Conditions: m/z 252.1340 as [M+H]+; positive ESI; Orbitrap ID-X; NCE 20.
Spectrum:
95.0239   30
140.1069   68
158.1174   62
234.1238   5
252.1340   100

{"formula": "C12H17N3O3", "groups": "carboxylic acid, amide, piperidine, pyrazole", "smiles": "O=C(O)CCC1CCN(C(=O)c2cn[nH]c2)CC1"}
